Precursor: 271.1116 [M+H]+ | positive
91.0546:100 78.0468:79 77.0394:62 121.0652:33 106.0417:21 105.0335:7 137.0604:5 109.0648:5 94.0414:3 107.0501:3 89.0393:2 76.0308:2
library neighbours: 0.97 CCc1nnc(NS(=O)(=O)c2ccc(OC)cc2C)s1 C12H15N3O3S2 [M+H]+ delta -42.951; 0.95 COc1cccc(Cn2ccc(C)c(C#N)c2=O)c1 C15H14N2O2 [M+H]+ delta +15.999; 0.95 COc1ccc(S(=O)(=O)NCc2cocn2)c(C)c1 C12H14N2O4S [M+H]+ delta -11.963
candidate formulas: C12H18N2O3S (+1.9 ppm), C7H19ClN6OS (+5.1 ppm), C13H19O4P (+8.2 ppm), C11H21Cl2FN2 (-8.4 ppm); 27 CHNOPSFCl formulas within 10 ppm
formula: C12H18N2O3S
fragments: 91.0546 C7H7+; 78.0468 C6H6+; 77.0394 C6H5+
diagnostic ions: 77.0394 = phenyl
groups: methoxy, primary amine, sulfonamide, benzene ring, pyrrolidine
smiles: C1C(N)CCN1S(=O)(=O)c1ccc(OC)cc1C
instrument: Bruker timsTOF Pro 2
collision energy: 60 eV
ccs: 162.9
